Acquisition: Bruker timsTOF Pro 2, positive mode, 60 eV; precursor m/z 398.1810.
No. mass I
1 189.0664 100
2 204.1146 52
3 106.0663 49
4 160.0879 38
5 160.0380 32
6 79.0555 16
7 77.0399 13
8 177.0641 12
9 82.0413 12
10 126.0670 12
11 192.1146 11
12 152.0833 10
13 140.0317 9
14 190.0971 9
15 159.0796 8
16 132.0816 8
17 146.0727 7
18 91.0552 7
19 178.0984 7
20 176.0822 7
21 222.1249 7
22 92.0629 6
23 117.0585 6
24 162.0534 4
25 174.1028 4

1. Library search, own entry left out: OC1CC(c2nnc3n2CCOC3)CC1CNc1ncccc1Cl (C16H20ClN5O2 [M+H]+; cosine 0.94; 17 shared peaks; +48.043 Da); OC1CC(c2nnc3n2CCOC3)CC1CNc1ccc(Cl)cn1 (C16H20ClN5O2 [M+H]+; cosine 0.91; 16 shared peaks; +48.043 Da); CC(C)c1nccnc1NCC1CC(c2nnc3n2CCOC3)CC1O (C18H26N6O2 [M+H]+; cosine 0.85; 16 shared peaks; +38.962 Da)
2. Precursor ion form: [M+H]+
3. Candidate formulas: C18H22F3N5O2 (+2.9 ppm), C20H29ClFN3S (-4.4 ppm), C16H31NO8S (-8.3 ppm), C17H30Cl2FN3O2 (+9.6 ppm); 88 CHNOPSFCl formulas within 10 ppm
4. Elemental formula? C18H22F3N5O2
5. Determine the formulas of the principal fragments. 189.0664 C10H9N2O2+, 177.0641 C7H8F3N2+, 160.0380 C7H5F3N+
6. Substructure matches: alcohol; pyridine; trifluoromethyl
7. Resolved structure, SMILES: Cc1cc(C(F)(F)F)cc(NCC2CC(c3nnc4n3CCOC4)CC2O)n1
